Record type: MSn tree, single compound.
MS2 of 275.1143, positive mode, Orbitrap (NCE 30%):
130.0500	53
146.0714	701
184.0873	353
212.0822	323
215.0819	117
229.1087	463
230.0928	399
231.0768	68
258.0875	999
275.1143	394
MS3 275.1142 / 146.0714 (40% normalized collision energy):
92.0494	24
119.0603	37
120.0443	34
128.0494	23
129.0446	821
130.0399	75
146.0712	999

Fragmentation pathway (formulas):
C13H15N4O3+, minus C5H7NO3 gives C8H8N3+
Question: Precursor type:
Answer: [M+H]+
Question: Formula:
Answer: C13H14N4O3
Question: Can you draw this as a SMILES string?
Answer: NC(=O)CCC(Nc1ncnc2ccccc12)C(=O)O
